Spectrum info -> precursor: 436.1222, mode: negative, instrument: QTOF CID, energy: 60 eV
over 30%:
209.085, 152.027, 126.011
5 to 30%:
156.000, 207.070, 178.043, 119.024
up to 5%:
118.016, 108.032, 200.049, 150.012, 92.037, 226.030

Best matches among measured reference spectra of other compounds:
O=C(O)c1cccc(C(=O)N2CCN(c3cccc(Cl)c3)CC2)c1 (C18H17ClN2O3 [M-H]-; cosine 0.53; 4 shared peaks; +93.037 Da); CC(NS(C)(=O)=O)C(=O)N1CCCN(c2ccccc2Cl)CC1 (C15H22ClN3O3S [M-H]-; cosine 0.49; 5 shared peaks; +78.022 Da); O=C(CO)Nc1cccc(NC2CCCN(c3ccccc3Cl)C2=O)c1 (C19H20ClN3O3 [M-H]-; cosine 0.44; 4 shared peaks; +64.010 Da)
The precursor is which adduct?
[M-H]-
Calc. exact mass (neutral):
437.1288
Which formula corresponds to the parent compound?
C19H24ClN5O3S
Assign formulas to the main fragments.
209.085 C11H14ClN2-; 207.070 C11H12ClN2-; 178.043 C10H9ClN-; 152.027 C8H7ClN-; 126.011 C6H5ClN-
Rings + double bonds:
10
Best-matching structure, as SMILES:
S(=O)(=O)(c1ccc(NC(=O)N2CCC(Nc3ccc(Cl)cc3)CC2)nc1)N(C)C
